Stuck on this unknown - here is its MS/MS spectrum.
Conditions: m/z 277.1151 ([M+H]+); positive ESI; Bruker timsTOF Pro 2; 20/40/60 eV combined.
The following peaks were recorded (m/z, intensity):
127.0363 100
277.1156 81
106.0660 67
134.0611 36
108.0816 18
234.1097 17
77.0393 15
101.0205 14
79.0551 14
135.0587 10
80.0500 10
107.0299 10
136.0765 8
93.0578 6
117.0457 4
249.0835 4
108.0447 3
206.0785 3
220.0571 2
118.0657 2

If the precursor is [M+H]+, then M = 277.1151 - 1.0073 = 276.1078 Da.
How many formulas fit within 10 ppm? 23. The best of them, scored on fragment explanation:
C10H20N4OS2 -0.1 ppm, 81%
C15H14F2N2O +1.5 ppm, 97%
C10H12N8O2 -1.8 ppm, 93%
C12H15F3N2O2 -2.7 ppm, 93%
C8H17N6O3P -7.8 ppm, 86%
C15H14F2N2O is favoured by the fragmentation data (+1.5 ppm; RDBE 9).
So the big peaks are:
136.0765 C8H10NO+, loss of C7H5F2N
134.0611 C8H8NO+, loss of C7H7F2N
127.0363 C7H5F2+, loss of C8H10N2O
93.0578 C6H7N+, loss of C9H8F2NO
80.0500 C5H6N+, loss of C10H9F2NO
Product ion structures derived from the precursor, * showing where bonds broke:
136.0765 *C(=O)c1[nH]ccc1C1CC1
134.0611 *C(=O)c1[nH]ccc1C1CC1
127.0363 *Cc1cc(F)cc(F)c1
These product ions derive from C(NC(=O)c1[nH]ccc1C1CC1)c1cc(F)cc(F)c1, molecular formula C15H14F2N2O.
